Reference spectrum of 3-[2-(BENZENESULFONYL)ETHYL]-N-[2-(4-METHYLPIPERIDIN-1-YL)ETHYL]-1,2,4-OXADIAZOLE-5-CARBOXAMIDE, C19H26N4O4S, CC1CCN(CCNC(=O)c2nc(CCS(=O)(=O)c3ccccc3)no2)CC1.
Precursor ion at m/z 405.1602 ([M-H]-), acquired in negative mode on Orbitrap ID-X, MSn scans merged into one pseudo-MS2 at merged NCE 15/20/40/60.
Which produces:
strong (>30%): 41.9980 [CNO-]
medium (5-30%): 63.9624 [O2S-] 141.0011 [C6H5O2S-] 405.1592 [C19H25N4O4S-]
